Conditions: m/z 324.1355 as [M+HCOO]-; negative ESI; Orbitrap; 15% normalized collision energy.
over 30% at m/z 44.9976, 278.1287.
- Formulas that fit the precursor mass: C17H17N3O (+0.5 ppm), C9H18F5N3O (+1.1 ppm), C9H21N5O3S (+2.8 ppm); 6 CHNOPSFCl formulas within 5 ppm
- Composition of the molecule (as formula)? C17H17N3O
- Annotated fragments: 278.1287 C17H16N3O-
- Neutral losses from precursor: CH2O2 (formic acid from the adduct) to 278.1287
- Predicted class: N-alkylindoles
- Canonical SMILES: c12ccccc1n(C)cc2C(=O)C1CCc2nc[nH]c2C1
- Compound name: Ramosetron
